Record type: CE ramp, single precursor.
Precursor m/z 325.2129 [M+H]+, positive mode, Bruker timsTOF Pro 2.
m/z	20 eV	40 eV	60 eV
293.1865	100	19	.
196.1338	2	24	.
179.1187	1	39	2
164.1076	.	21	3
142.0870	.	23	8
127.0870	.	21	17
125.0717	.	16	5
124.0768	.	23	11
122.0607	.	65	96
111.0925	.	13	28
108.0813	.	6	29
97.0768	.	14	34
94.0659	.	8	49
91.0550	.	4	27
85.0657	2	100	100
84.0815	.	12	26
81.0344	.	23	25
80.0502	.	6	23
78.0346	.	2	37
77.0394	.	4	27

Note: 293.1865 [C16H25N2O3+] is the top peak at low CE, replaced by 85.0657 [C5H9O+] once the energy is high.
Fragments	293.1865 C16H25N2O3+; 196.1338 C11H18NO2+; 179.1187 C10H15N2O+; 164.1076 C10H14NO+; 142.0870 C7H12NO2+; 127.0870 C6H11N2O+; 125.0717 C6H9N2O+; 124.0768 C7H10NO+
Formula	C17H28N2O4
Smiles	C(=O)(C(OC)C1CC1)N1CCN(C(=O)C(OC)C2CC2)C(C)C1
Name	2-cyclopropyl-1-[4-(2-cyclopropyl-2-methoxyacetyl)-2-methylpiperazin-1-yl]-2-methoxyethan-1-one
